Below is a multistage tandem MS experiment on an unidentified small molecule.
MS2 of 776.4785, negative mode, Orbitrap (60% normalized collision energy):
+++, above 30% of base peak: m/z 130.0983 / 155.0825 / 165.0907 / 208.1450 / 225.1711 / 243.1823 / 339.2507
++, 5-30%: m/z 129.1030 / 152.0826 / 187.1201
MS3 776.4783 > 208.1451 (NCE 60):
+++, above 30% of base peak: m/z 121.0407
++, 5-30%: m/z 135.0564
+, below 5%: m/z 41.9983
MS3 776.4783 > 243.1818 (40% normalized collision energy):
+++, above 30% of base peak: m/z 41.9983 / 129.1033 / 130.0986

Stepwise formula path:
C36H62N11O8- -(C25H44N8O7)-> C11H18N3O-
C36H62N11O8- -(C25H39N7O6)-> C11H23N4O2-
Q: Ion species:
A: [M-H]-
Q: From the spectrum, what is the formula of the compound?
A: C36H63N11O8
Q: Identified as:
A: 2-furoyl-LIGRLO-amide
Q: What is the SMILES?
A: CCC(C)C(NC(=O)C(CC(C)C)NC(=O)c1ccco1)C(=O)NCC(=O)NC(CCCN=C(N)N)C(=O)NC(CC(C)C)C(=O)NC(CCCN)C(N)=O
